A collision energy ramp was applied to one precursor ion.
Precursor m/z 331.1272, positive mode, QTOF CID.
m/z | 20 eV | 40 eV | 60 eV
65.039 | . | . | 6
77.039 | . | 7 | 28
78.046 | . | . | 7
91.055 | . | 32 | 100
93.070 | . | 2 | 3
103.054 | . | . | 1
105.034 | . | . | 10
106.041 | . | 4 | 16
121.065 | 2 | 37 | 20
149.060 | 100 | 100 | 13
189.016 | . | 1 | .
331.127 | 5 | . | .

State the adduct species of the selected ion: [M+H]+
What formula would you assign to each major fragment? 106.041 C7H6O+, 105.034 C7H5O+, 91.055 C7H7+, 77.039 C6H5+
Identify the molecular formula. C15H17F3N2O3
Top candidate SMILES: c1c(C(=O)N2CC(C(N)=O)C(C(F)(F)F)C2)ccc(C)c1OC
